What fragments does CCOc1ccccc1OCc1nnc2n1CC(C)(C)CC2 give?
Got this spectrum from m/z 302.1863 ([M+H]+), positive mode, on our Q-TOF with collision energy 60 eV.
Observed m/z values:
96.0584, 83
97.0638, 150 "C6H9O+"
110.0715, 44 "C5H8N3+"
122.0719, 45 "C6H8N3+"
136.0876, 92 "C7H10N3+"
150.1031, 1000 "C8H12N3+"
164.1187, 29 "C9H14N3+"
165.1270, 60
